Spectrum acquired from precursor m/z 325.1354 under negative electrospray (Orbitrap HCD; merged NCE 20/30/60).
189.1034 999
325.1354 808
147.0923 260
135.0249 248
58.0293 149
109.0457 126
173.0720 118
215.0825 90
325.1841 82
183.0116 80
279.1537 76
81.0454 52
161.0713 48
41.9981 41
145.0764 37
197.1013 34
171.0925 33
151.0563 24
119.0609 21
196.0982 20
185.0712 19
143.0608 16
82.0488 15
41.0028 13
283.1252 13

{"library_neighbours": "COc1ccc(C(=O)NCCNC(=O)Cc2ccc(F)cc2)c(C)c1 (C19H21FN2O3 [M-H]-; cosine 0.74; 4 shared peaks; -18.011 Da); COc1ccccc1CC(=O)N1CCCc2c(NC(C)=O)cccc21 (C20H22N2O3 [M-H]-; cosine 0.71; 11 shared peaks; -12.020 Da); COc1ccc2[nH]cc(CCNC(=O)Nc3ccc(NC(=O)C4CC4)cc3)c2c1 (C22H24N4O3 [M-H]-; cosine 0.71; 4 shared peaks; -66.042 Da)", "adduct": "[M-H]-", "formula": "C19H19FN2O2", "fragments": "189.1034 C11H13N2O-; 147.0923 C9H11N2-; 135.0249 C8H4FO-", "smiles": "CC(=O)Nc1cccc2c1CCCN2C(=O)Cc1cccc(F)c1"}
